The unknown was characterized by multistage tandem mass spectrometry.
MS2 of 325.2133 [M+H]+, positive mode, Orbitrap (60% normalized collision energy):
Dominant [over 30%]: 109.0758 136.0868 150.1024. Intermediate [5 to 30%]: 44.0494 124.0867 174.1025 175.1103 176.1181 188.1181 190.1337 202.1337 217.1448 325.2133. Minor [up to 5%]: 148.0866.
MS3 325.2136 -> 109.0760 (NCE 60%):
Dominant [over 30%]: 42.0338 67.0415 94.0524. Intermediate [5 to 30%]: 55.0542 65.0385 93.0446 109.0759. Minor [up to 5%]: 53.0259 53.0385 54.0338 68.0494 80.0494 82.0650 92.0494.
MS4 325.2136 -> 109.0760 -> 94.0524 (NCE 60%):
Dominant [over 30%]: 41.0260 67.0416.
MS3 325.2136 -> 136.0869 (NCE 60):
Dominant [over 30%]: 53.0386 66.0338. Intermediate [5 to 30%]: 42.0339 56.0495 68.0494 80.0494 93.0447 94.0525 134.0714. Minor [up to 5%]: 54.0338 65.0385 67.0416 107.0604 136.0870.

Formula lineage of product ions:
C18H25N6+ -(C12H16N4)-> C6H9N2+ -(CH3)-> C5H6N2+
C18H25N6+ -(C11H15N3)-> C7H10N3+
State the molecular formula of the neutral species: C18H24N6. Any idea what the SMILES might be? n1cnc(N2CC3CN(c4cc(CC)ncn4)CC3C2)c(C)c1C.
